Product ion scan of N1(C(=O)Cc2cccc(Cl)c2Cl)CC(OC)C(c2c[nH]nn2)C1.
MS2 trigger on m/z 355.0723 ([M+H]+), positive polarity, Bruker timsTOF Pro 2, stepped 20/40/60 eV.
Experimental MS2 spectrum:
MAJOR: 158.9774 [C7H5Cl2+],169.1093 [C7H13N4O+],355.0727 [C15H17Cl2N4O2+] | MODERATE: 80.0502 [C5H6N+],82.0657 [C5H8N+],92.0501 [C6H6N+],109.0769,112.0764 [C6H10NO+],123.0004 [C7H4Cl+],124.0768 [C7H10NO+],137.0832,295.0410 | MINOR: 89.0391 [C7H5+],97.0527,124.0080 [C7H5Cl+]
Ion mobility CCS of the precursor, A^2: 177.8
